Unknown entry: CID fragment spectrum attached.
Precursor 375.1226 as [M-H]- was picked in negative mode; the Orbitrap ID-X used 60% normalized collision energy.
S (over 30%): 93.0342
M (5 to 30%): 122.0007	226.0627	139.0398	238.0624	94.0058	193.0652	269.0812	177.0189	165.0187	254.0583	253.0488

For [M-H]- the neutral molecule weighs 375.1226 + 1.0073 = 376.1299.
Tolerance 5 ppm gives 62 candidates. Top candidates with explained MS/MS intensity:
C17H21N4O4P -0.4 ppm, 100%
C18H21ClN4O3 -0.9 ppm, 100%
C23H20O5 -3.2 ppm, 100%
Tie-break: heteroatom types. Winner C23H20O5 (-3.2 ppm, RDBE 14); runner-up C17H21N4O4P needs more element kinds.
With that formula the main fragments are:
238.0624 C15H10O3-, loss of C8H9O2
226.0627 C14H10O3-, loss of C9H9O2
193.0652 C14H9O-, loss of C9H10O4
139.0398 C7H7O3-, loss of C16H12O2
93.0342 C6H5O-, loss of C17H14O4
Parts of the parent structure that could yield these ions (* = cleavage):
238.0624 *c1cc(O)c(*)c(O)c1C(=O)C=Cc1ccccc1
139.0398 *c1c(O)cc(OC)c(*)c1O
93.0342 *c1ccccc1O
Compound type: Phenylpropanoids and polyketides > Diarylheptanoids > Linear diarylheptanoids
Correct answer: COc1cc(O)c(Cc2ccccc2O)c(O)c1C(=O)C=Cc1ccccc1 with formula C23H20O5
